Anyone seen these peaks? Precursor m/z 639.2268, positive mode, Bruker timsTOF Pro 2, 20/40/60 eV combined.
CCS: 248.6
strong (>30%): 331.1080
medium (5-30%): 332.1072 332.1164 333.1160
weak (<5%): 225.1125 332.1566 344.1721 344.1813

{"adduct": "[2M+Na]+", "formula": "C15H20N2O3S"}
